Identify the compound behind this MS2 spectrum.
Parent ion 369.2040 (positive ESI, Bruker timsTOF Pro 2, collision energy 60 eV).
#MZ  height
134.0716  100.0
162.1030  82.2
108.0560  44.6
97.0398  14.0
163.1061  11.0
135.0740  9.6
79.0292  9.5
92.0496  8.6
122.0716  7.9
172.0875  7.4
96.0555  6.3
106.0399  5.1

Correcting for [M+H]+, the parent compound comes out at 369.2040 - 1.0073 = 368.1967 Da.
Tolerance 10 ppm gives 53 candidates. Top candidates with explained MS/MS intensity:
C16H25FN6O3 -1.3 ppm, 100%
C19H24N6O2 +1.8 ppm, 100%
C17H29N4O3P -2.7 ppm, 97%
C18H28N2O6 +5.4 ppm, 97%
C16H28N6O2S -7.4 ppm, 100%
Rather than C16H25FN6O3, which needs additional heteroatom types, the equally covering C19H24N6O2 is selected (+1.8 ppm, RDBE 11).
The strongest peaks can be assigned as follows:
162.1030 C9H12N3+, loss of C10H13N3O2
134.0716 C7H8N3+, loss of C12H17N3O2
108.0560 C5H6N3+, loss of C14H19N3O2
97.0398 C4H5N2O+, loss of C15H20N4O
79.0292 C4H3N2+, loss of C15H22N4O2
Matched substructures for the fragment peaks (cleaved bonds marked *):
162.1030 *C1CCCN(c2ncccn2)C1
97.0398 *CNC(=O)CCN*
79.0292 *c1ncccn1
Compound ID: N-[(pyridin-3-yl)methyl]-3-{[1-(pyrimidin-2-yl)piperidin-3-yl]formamido}propanamide; molecular formula C19H24N6O2; SMILES O=C(CCNC(=O)C1CCCN(c2ncccn2)C1)NCc1cccnc1
